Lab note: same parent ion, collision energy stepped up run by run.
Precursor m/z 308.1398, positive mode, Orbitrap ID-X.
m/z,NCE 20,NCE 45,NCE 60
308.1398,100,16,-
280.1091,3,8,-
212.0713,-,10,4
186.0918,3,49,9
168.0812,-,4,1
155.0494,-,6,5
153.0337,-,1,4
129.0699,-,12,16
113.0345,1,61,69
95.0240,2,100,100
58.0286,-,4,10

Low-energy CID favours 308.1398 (C18H18N3O2+), whereas high-energy CID favours 95.0240 (C4H3N2O+).
adduct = [M+H]+
formula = C18H17N3O2
name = Orteronel
smiles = CNC(=O)c1ccc2cc(C3(O)CCn4cncc43)ccc2c1
